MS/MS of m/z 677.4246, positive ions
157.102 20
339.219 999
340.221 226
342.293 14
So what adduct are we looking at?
[2M+H]+
Formula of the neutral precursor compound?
C20H26N4O
Peak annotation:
339.219 C20H27N4O+
Canonical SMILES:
C1(c2nnc3n2CCN(C(=O)c2ccccc2C(C)(C)CC)C3)CC1
Which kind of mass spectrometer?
Bruker timsTOF Pro 2
CE:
40 eV
CCS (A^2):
269.0
